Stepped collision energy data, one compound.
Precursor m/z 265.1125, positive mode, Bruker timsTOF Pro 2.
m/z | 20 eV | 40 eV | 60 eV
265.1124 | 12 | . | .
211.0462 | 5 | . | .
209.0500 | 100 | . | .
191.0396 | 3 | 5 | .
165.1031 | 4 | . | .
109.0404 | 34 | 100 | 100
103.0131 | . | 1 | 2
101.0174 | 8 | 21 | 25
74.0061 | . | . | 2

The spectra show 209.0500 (C8H9N4OS+) as the strongest signal at low energy, with 109.0404 (C5H5N2O+) taking its place at high energy.
ADDUCT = [M+H]+
FRAGMENTS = 209.0500 C8H9N4OS+, 109.0404 C5H5N2O+, 101.0174 C3H5N2S+
FORMULA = C12H16N4OS
SMILES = c1(NC(=O)c2cc(C)n(C(C)(C)C)n2)nccs1
